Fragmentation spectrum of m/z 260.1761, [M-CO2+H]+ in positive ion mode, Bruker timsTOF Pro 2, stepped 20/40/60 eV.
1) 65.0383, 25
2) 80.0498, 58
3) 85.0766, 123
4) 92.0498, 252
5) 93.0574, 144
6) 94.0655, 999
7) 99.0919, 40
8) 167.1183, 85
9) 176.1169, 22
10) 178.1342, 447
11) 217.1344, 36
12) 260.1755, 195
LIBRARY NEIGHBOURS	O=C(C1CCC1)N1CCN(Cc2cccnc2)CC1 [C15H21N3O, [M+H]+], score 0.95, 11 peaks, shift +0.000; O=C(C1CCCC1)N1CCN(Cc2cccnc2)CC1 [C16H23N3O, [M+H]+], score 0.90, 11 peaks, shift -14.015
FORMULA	C16H21N3O3
FRAGMENTS	178.1342 C10H16N3+; 94.0655 C6H8N+; 92.0498 C6H6N+
SMILES	CC1CN(C(C)C(=O)N2CC(=O)Nc3ccccc32)CCO1
